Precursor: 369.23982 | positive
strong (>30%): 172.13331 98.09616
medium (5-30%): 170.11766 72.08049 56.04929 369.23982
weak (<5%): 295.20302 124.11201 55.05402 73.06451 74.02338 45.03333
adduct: [M+H]+
formula: C19H32N2O5
fragments: 295.20302 C16H27N2O3+, 172.13331 C9H18NO2+, 170.11766 C9H16NO2+, 124.11201 C8H14N+, 98.09616 C6H12N+, 72.08049 C4H10N+, 56.04929 C3H6N+, 55.05402 C4H7+
class: Carboxylic acids and derivatives / Amino acids, peptides, and analogues
name: Perindopril
smiles: CCCC(NC(C)C(=O)N1C(C(=O)O)CC2CCCCC21)C(=O)OCC
instrument: Orbitrap ID-X
collision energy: NCE 20/30/60 merged
